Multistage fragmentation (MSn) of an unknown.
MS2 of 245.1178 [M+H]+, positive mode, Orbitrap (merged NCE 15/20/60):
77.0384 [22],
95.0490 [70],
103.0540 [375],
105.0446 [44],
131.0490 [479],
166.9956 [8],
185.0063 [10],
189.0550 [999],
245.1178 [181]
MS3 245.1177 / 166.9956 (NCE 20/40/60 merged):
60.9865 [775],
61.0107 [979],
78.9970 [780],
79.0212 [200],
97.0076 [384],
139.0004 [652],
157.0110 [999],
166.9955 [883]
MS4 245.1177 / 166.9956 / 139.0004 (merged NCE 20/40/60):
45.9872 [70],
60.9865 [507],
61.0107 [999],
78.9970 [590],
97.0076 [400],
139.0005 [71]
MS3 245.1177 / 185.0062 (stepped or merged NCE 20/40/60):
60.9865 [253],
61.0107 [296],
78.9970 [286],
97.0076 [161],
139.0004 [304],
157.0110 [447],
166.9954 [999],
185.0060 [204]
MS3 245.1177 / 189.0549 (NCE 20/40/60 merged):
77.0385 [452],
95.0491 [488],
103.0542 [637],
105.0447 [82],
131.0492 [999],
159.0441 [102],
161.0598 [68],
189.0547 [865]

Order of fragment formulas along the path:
C15H17O3+, minus C4H8 gives C11H9O3+
- Which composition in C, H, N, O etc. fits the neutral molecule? C15H16O3
- Structural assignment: COc1ccc2ccc(=O)oc2c1CC=C(C)C
- Annotated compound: Osthole
